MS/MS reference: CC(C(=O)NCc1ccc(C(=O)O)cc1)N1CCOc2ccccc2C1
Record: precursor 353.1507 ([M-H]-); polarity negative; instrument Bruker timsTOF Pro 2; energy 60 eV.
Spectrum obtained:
high [30-100%]: 113.072 [C5H9N2O-] | mid [5-30%]: 93.035 [C6H5O-], 96.046 [C5H6NO-], 97.041 [C4H5N2O-], 106.042 [C7H6O-], 107.051 [C7H7O-], 111.056 [C5H7N2O-] | low [0-5%]: 77.040 [C6H5-], 86.061 [C4H8NO-]
